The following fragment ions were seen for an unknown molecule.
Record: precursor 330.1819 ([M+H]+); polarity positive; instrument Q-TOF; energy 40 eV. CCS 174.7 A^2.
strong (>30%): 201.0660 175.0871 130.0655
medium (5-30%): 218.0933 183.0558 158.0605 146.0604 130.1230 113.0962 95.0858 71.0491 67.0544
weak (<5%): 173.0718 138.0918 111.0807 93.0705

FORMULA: C18H23N3O3
SMILES: O=C(NCCC1CCCCO1)NCc1cc(=O)[nH]c2ccccc12
NAME: 3-[2-(oxan-2-yl)ethyl]-1-[(2-oxo-1,2-dihydroquinolin-4-yl)methyl]urea
